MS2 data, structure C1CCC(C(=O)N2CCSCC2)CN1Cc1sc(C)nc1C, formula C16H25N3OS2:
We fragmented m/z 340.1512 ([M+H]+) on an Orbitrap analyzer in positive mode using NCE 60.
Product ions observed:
strong (>30%): 126.0368 [C6H8NS+]
medium (5-30%): 84.0804 [C5H10N+] 85.0103 [C4H5S+] 112.0753 [C6H10NO+]
weak (<5%): 44.9792 [CHS+] 104.0525 [C4H10NS+] 215.1213 [C10H19N2OS+]
